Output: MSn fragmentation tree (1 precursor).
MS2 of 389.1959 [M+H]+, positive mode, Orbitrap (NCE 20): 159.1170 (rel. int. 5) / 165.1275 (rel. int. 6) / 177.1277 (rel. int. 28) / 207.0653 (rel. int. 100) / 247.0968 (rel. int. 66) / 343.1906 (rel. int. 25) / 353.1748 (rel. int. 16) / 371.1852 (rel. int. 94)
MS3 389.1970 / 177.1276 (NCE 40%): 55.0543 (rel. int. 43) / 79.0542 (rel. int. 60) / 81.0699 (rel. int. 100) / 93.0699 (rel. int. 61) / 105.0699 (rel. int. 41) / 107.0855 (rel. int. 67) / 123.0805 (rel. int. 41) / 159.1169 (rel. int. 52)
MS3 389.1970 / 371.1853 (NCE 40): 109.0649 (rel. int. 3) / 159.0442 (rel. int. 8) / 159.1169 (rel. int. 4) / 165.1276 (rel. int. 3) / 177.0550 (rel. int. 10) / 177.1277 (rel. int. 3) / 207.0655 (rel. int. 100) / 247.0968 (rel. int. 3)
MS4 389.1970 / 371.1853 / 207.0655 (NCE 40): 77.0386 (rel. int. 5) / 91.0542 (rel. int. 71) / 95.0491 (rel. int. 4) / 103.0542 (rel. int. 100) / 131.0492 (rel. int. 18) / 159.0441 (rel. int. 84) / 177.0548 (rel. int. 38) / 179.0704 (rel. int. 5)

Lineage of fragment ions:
C22H29O6+, minus C10H12O5 gives C12H17O+
C22H29O6+, minus H2O gives C22H27O5+, minus C11H16O gives C11H11O4+
1. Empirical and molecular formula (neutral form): C22H28O6
2. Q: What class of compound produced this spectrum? Lipids and lipid-like molecules > Prenol lipids > Terpene lactones
3. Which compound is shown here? Mycophenolic acid IV
4. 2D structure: COc1c(C)c2c(c(O)c1CC=C(C)CCC=C(C)CCC(=O)O)C(=O)OC2
